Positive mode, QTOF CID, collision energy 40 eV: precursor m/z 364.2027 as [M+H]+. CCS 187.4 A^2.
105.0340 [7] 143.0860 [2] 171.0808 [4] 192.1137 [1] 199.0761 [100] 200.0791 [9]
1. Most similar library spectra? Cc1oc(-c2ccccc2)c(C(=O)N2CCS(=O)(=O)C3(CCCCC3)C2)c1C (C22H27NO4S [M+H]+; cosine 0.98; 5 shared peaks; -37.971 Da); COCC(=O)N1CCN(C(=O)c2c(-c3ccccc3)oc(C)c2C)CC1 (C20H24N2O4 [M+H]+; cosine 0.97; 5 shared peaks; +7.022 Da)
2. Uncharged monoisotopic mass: 363.1947
3. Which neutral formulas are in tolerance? C9H24F3N9O3 (0.0 ppm), C19H26FN3O3 (-1.1 ppm), C22H25N3O2 (+2.1 ppm), C12H29N9S2 (-9.1 ppm); 43 CHNOPSFCl formulas within 10 ppm
4. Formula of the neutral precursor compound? C22H25N3O2
5. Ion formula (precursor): C22H26N3O2+
6. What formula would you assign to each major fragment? 199.0761 C13H11O2+; 171.0808 C12H11O+; 105.0340 C7H5O+
7. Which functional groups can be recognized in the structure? amide, benzene ring, piperidine, furan, pyrazole
8. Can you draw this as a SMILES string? Cc1oc(-c2ccccc2)c(C(=O)N2CCCC(n3cc(C)cn3)C2)c1C
